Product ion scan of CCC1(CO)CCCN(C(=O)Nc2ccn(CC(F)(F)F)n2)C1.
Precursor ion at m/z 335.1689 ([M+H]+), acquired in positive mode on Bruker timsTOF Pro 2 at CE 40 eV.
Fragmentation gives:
98.0969 7 C6H12N+
109.1026 9 C8H13+
122.0350 12 C5H4N3O+
126.1286 75 C8H16N+
144.1397 48 C8H18NO+
166.0590 18 C5H7F3N3+
172.0315 12
192.0382 100
Ion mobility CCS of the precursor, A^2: 171.8
